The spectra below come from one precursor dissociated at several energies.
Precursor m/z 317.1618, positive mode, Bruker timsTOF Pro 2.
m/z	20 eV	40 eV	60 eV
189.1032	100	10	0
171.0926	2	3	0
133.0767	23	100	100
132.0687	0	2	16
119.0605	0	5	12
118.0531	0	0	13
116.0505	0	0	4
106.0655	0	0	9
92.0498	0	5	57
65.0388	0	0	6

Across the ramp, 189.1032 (C11H13N2O+) is the base peak at the low end and 133.0767 (C8H9N2+) at the high end.
Anyone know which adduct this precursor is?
[M+H]+
Main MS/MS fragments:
189.1032 C11H13N2O+; 133.0767 C8H9N2+; 132.0687 C8H8N2+; 119.0605 C7H7N2+; 118.0531 C7H6N2+; 92.0498 C6H6N+
Which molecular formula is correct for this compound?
C16H20N4O3
Annotation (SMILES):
COCCc1noc(CN2CC(C)C(=O)Nc3ccccc32)n1
